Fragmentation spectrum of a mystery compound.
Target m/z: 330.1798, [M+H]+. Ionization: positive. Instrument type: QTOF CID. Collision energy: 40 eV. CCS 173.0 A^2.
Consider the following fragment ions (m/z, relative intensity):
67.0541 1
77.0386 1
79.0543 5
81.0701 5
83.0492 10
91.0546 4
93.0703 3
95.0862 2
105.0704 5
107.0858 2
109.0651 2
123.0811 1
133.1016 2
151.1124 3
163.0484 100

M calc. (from [M+H]+): 330.1798 - 1.0073 = 329.1725 Da
Of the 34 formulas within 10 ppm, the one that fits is C16H22F3N3O (+3.1 ppm, RDBE 6).
Key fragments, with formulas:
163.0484 C6H6F3N2+, loss of C10H17NO
105.0704 C8H9+, loss of C8H14F3N3O
91.0546 C7H7+, loss of C9H16F3N3O
83.0492 C5H7O+, loss of C11H16F3N3
81.0701 C6H9+, loss of C10H14F3N3O
79.0543 C6H7+, loss of C10H16F3N3O
Annotation: Cn1cc(CNC2C3CCOC3C23CCCC3)c(C(F)(F)F)n1, C16H22F3N3O
